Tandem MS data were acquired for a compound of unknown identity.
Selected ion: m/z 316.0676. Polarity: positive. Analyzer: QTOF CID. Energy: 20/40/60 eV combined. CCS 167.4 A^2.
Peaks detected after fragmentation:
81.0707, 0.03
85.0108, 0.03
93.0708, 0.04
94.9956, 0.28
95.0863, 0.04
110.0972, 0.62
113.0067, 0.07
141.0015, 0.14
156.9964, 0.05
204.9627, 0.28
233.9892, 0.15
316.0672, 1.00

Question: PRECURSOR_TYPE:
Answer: [M+H]+
Question: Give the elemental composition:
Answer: C13H17NO4S2
Question: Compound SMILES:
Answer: Cc1cc(S(=O)(=O)N2CC3CCCC3C2)sc1C(=O)O
